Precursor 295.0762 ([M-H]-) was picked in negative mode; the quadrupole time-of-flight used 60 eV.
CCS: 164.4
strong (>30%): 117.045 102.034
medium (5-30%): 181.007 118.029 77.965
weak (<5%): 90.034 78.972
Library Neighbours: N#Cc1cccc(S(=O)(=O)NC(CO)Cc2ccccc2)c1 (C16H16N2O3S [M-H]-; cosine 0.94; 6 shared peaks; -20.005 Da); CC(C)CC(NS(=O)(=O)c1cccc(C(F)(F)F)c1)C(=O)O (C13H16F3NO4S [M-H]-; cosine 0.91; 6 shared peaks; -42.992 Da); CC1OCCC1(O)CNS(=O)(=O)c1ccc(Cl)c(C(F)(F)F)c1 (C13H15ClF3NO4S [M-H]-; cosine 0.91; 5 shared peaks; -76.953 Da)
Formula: C13H16N2O4S
Fragments: 181.007 C7H5N2O2S-; 102.034 C7H4N-; 77.965 NO2S-
Smiles: CC(C)CC(NS(=O)(=O)c1cccc(C#N)c1)C(=O)O
